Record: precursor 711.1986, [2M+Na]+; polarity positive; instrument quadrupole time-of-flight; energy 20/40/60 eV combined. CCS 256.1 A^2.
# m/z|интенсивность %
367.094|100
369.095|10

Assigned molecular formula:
C14H20N2O6S
